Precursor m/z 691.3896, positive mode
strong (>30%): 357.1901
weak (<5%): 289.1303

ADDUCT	[2M+Na]+
NEUTRAL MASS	334.2005
FORMULA	C17H26N4O3
FRAGMENTS	357.1901 C17H26N4NaO3+
GROUPS	amide, methoxy, pyrrolidine, pyrazole
SMILES	C1CN(C(=O)c2ccnn2C2CCCC2)C(COC)(C(=O)NC)C1
INSTRUMENT	Bruker timsTOF Pro 2
COLLISION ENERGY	20/40/60 eV combined
CCS	255.3
